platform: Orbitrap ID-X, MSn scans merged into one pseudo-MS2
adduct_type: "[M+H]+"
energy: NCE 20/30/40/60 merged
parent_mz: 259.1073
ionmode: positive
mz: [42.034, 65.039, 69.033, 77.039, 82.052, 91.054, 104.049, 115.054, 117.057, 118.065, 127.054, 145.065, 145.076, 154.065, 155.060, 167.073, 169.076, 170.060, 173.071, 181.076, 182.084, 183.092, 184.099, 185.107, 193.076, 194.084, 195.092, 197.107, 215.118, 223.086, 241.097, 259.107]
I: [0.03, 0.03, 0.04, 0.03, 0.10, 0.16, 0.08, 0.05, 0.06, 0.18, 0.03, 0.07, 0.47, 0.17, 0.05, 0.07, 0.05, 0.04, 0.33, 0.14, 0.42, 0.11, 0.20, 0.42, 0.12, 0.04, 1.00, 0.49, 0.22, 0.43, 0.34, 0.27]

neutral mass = 258.1004
candidate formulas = C14H14N2O3 (-1.6 ppm), C6H16ClFN6O2 (-2.7 ppm), C9H14F4N2O2 (+3.4 ppm), C7H14N8OS (-4.3 ppm), C7H11FN8O2 (+4.4 ppm); 11 CHNOPSFCl formulas within 5 ppm
formula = C14H14N2O3
precursor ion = C14H15N2O3+
smiles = O=C(O)C1CCOC1c1nccn1-c1ccccc1
